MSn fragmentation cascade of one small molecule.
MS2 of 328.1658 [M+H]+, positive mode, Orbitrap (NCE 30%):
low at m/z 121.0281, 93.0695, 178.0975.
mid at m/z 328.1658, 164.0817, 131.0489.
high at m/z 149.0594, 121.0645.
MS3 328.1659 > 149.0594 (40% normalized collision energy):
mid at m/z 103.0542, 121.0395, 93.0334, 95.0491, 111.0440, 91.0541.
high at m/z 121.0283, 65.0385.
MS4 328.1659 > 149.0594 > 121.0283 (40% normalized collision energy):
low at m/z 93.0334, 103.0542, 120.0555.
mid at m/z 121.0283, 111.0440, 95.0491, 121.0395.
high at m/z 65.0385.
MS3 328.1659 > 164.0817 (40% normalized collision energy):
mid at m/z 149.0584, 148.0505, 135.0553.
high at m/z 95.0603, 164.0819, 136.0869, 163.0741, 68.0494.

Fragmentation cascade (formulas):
C18H22N3O3+ -(C9H13N3O)-> C9H9O2+ -(C2H4)-> C7H5O2+
C18H22N3O3+ -(C10H12O2)-> C8H10N3O+
FORMULA: C18H21N3O3
SMILES: CCOc1ccccc1C(=O)N1CCN(C)c2nc(OC)ccc21
